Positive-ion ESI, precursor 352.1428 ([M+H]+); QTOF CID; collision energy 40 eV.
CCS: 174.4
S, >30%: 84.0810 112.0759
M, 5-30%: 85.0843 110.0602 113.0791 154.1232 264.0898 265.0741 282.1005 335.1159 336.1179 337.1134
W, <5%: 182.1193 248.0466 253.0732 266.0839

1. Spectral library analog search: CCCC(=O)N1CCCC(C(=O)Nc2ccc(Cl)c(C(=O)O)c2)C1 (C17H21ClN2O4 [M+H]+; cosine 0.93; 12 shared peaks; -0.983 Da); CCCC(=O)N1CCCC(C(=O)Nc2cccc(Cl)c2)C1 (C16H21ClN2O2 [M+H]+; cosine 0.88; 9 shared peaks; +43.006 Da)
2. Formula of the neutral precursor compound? C17H22ClN3O3
3. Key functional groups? amide, benzene ring, piperidine, aryl chloride
4. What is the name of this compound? N-(3-carbamoyl-4-chlorophenyl)-1-(2-methylpropanoyl)piperidine-3-carboxamide
5. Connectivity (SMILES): CC(C)C(=O)N1CCCC(C(=O)Nc2ccc(Cl)c(C(N)=O)c2)C1
